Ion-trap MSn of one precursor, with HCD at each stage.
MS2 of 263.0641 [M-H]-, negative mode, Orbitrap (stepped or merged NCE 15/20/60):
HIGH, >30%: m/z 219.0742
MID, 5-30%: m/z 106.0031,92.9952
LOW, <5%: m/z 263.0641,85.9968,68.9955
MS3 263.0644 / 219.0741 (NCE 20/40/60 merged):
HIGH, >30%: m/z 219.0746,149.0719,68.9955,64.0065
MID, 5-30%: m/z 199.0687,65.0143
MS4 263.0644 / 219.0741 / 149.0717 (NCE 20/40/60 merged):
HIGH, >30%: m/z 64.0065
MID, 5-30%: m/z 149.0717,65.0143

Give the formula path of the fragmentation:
C10H10F3N2O3-, minus CO2 gives C9H10F3N2O-, minus CHF3 gives C8H9N2O-
{"formula": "C10H11F3N2O3", "smiles": "O=C(O)c1cnn(C2CCCOC2)c1C(F)(F)F"}
